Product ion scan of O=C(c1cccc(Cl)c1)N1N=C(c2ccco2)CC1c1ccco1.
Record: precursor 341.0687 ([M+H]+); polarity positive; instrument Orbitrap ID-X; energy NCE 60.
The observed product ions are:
mz_array: [157.052,139.005,138.994,130.065,129.010,120.044,103.054,94.028,65.038]
intensity_array: [25,190,1000,82,185,26,31,24,71]
ann: [null,null,"C7H4ClO+",null,null,"C7H6NO+",null,"C5H4NO+","C5H5+"]
